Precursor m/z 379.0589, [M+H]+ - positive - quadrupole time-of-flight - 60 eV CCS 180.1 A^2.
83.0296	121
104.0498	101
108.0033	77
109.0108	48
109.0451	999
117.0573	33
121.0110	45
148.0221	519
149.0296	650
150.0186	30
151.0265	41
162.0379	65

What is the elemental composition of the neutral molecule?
C17H15FN2O3S2
Which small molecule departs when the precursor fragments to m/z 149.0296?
C9H9FNO3S
Which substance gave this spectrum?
2-[(1,3-benzothiazol-2-yl)methanesulfonyl]-N-[(4-fluorophenyl)methyl]acetamide
Tentative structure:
O=C(CS(=O)(=O)Cc1nc2ccccc2s1)NCc1ccc(F)cc1
